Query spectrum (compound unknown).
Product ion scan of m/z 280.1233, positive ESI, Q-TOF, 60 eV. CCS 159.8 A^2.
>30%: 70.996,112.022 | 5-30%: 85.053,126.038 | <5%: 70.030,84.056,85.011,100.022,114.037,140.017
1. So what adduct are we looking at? [M+H]+
2. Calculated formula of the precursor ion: C12H18N5OS+
3. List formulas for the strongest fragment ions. 140.017 C6H6NOS+, 126.038 C6H8NS+, 112.022 C5H6NS+
4. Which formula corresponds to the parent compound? C12H17N5OS
5. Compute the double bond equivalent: 7
6. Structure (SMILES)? Cc1nc(CN2CCOCC2c2ncnn2C)cs1
